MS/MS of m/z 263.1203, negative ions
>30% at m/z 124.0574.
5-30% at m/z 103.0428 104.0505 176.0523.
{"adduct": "[M-H]-", "neutral_mass": "264.1274", "candidate_formulas": "C14H17FN2O2 (+0.6 ppm), C7H17FN8S (-2.0 ppm), C9H17F5N2O (+5.6 ppm); 14 CHNOPSFCl formulas within 10 ppm", "formula": "C14H17FN2O2", "fragments": "176.0523 C10H7FNO-, 124.0574 C7H7FN-, 104.0505 C7H6N-", "smiles": "Cc1cc(NC(=O)C2CCN(C)C(=O)C2)ccc1F", "instrument": "Bruker timsTOF Pro 2", "collision_energy": "60 eV", "ccs": "165.7"}
